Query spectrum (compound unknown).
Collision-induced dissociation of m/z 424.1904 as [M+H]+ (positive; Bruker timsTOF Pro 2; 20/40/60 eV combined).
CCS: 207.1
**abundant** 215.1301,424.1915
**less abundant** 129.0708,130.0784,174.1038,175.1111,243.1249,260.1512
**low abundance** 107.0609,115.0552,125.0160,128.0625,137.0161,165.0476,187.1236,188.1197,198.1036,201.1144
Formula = C23H26ClN5O
Smiles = Cc1cc(C)nc(-n2nc(C)c(CC(=O)NCC3(c4ccccc4Cl)CC3)c2C)n1
